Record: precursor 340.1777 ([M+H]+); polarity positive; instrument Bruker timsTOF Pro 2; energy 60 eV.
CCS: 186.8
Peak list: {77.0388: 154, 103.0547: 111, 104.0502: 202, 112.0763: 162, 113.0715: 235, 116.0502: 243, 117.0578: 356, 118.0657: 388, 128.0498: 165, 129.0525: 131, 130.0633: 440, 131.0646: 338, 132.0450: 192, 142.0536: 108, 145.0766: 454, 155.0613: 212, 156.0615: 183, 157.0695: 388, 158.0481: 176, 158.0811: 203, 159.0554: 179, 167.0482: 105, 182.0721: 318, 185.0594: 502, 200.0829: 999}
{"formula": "C18H21N5O2", "groups": "lactam, urea, benzene ring, pyrrolidine, pyrazole", "smiles": "Cn1ncc(NC(=O)N2CCC3(CNC(=O)C3)C2)c1-c1ccccc1"}
